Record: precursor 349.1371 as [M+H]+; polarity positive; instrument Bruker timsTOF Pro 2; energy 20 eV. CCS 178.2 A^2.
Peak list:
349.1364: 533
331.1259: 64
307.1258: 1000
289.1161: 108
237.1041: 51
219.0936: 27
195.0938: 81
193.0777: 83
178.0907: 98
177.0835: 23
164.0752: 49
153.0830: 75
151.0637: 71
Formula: C18H18F2N2O3
Smiles: O=C1CCN(CC(O)COc2ccc(F)cc2)c2ccc(F)cc2N1
